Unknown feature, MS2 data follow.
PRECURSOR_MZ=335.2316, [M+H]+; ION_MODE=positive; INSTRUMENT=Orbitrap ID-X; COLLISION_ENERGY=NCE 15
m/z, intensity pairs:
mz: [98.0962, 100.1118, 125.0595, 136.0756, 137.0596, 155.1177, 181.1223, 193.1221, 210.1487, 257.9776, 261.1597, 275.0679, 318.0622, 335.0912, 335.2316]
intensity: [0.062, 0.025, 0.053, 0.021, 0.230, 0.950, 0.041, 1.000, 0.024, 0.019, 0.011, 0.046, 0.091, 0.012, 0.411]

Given [M+H]+, one obtains M = 335.2316 - 1.0073 = 334.2243 Da.
Exam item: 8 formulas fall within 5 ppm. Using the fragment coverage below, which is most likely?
C12H27FN8O2 +0.7 ppm, 45%
C13H31N6O2P -0.9 ppm, 45%
C14H31ClN6O -1.4 ppm, 80%
C19H30N2O3 -3.9 ppm, 94%
C15H26N8O +4.1 ppm, 41%
The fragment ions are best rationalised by C19H30N2O3 (delta -3.9 ppm, RDBE 6).
Fragment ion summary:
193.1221 C12H17O2+, loss of C7H14N2O
181.1223 C11H17O2+, loss of C8H14N2O
155.1177 C8H15N2O+, loss of C11H16O2
137.0596 C8H9O2+, loss of C11H22N2O
125.0595 C7H9O2+, loss of C12H22N2O
98.0962 C6H12N+, loss of C13H19NO3
It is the C19H30N2O3 compound drawn as c1cc(OCCCC)c(OC)cc1CNC(=O)NC1CCCCC1.
Caveat: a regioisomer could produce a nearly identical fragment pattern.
